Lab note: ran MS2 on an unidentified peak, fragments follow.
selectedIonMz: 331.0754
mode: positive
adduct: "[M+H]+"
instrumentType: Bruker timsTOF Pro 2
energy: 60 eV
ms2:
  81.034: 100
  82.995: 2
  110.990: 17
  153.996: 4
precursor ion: C16H15N2O4S+
formula: C16H14N2O4S
rdbe: 11
smiles: NC(=O)c1ccc(C(=O)N(Cc2ccco2)Cc2ccco2)s1
name: N2,N2-bis[(furan-2-yl)methyl]thiophene-2,5-dicarboxamide
